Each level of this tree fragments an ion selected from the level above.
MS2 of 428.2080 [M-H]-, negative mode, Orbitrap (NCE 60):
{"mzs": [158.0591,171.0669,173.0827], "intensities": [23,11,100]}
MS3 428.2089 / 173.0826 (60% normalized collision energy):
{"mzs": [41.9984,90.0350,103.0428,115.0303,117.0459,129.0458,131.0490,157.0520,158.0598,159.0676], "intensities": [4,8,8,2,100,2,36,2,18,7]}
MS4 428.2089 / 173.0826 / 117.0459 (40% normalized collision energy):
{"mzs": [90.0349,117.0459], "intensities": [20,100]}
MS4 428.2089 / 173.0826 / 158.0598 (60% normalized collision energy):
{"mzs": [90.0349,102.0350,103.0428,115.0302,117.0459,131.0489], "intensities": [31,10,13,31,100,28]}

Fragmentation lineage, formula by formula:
C25H26N5O2-, minus C16H17NO2 gives C9H9N4-, minus C2H4N2 gives C7H5N2-
C25H26N5O2-, minus C16H17NO2 gives C9H9N4-, minus CH3 gives C8H6N4-
{"formula": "C25H27N5O2", "smiles": "Cn1cnnc1-c1cccc(NC(=O)C2CC3CCCCC3N2C(=O)c2ccccc2)c1"}
